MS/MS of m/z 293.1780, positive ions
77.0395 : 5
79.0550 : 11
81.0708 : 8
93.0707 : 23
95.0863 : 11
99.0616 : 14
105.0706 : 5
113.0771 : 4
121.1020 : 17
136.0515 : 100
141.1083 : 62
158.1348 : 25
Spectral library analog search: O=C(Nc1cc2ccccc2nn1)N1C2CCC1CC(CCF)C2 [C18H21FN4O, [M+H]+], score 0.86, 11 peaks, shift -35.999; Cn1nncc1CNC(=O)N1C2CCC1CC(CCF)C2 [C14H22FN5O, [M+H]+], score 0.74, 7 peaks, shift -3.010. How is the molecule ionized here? [M+H]+. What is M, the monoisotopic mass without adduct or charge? 292.1699. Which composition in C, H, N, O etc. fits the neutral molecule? C15H21FN4O. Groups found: urea, piperidine, pyrrolidine, pyrimidine. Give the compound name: 3-(2-fluoroethyl)-N-(2-methylpyrimidin-4-yl)-8-azabicyclo[3.2.1]octane-8-carboxamide. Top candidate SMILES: Cc1nccc(NC(=O)N2C3CCC2CC(CCF)C3)n1. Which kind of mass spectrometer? Bruker timsTOF Pro 2. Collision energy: 40 eV. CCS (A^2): 174.4.
